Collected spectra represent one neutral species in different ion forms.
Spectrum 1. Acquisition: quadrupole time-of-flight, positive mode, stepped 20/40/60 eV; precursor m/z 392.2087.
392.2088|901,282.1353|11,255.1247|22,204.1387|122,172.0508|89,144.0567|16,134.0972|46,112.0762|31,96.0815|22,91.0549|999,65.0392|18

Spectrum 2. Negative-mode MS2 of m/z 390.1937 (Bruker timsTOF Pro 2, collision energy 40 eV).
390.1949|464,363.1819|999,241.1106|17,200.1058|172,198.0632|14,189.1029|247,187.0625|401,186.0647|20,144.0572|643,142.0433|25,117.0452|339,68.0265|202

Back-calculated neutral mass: 391.2014 from 392.2087 as [M+H]+, 391.2010 from 390.1937 as [M-H]-.
formula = C22H25N5O2
fragments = from the [M-H]- precursor, 363.1819 C21H23N4O2-, 189.1029 C11H13N2O-, 187.0625 C9H7N4O-, 144.0572 C8H6N3-, 68.0265 C2H2N3-
smiles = O=C(NC1CCN(Cc2ccccc2)CC1CO)c1cccc(-n2cncn2)c1
name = N-[1-benzyl-3-(hydroxymethyl)piperidin-4-yl]-3-(1H-1,2,4-triazol-1-yl)benzamide
